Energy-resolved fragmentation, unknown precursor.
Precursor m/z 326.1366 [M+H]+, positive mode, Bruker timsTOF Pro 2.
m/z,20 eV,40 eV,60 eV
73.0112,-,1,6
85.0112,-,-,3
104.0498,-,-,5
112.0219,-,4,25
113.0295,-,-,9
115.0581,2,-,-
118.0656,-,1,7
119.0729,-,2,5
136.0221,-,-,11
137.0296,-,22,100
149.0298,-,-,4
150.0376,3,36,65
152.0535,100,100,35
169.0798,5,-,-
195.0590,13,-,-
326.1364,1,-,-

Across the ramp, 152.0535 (C8H10NS+) is the base peak at the low end and 137.0296 (C7H7NS+) at the high end.
1. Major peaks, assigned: 195.0590 C9H11N2OS+; 152.0535 C8H10NS+; 150.0376 C8H8NS+; 137.0296 C7H7NS+; 136.0221 C7H6NS+; 112.0219 C5H6NS+
2. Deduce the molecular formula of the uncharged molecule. C15H23N3OS2
3. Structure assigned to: 1-[cyclopropyl(5-methyl-1,3-thiazol-2-yl)methyl]-3-{[1-(methylsulfanyl)cyclobutyl]methyl}urea
4. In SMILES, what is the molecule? CSC1(CNC(=O)NC(c2ncc(C)s2)C2CC2)CCC1
